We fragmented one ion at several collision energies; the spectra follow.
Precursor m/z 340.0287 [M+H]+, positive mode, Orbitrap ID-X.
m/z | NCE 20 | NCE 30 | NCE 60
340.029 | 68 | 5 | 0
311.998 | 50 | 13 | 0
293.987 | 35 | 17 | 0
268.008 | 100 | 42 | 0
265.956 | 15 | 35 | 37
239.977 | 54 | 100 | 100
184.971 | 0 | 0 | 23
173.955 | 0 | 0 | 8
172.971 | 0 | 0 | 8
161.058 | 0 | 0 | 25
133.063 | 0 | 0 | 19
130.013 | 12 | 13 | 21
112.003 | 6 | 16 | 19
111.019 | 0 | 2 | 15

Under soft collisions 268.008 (C10H11BrN3O+) leads; under hard collisions 239.977 (C8H7BrN3O+) leads.
Can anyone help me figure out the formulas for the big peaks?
311.998 C11H11BrN3O3+; 293.987 C11H9BrN3O2+; 268.008 C10H11BrN3O+; 265.956 C9H5BrN3O2+; 239.977 C8H7BrN3O+; 184.971 C6H6BrN2+; 112.003 C4H2NO3+
Give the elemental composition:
C13H14BrN3O3
Any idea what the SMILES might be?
CCOc1nc(C(=O)N(CC)c2ccc(Br)cn2)co1
